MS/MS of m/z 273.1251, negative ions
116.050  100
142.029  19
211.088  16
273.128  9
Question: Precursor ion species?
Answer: [M-H]-
Question: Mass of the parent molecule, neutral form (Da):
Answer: 274.1317
Question: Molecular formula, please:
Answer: C15H18N2O3
Question: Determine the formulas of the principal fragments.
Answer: 211.088 C13H11N2O-; 142.029 C9H4NO-; 116.050 C8H6N-
Question: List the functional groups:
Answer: amide; alcohol; methoxy; nitrile; benzene ring; pyrrolidine
Question: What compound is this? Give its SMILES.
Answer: c1(C#N)ccc(CC(=O)N2CC(OC)CC2CO)cc1
Question: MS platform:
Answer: Bruker timsTOF Pro 2
Question: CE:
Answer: 20/40/60 eV combined
Question: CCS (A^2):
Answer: 177.2
